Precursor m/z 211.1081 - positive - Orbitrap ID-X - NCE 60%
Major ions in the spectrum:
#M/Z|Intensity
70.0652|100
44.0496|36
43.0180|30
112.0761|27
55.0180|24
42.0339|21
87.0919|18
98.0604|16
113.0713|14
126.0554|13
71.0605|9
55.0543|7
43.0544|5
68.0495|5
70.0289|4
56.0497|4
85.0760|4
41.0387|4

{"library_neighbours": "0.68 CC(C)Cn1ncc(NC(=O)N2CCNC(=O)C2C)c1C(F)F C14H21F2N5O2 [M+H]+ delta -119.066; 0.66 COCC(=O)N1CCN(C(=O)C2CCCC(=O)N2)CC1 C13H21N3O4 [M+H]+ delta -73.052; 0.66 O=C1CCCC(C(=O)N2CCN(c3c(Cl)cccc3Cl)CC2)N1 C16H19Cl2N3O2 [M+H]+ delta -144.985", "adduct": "[M+H-H2O]+", "formula": "C10H16N2O4", "fragments": "70.0652 C4H8N+; 44.0496 C2H6N+; 43.0180 C2H3O+", "smiles": "CC(=O)N1CCN(C(=O)CCC(=O)O)CC1"}
